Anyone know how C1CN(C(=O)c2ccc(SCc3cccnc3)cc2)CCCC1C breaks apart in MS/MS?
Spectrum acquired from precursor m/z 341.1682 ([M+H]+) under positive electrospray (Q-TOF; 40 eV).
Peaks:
228.048;1.00 92.049;0.41 93.057;0.28 135.998;0.12 230.046;0.06 249.118;0.05
CCS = 179.1
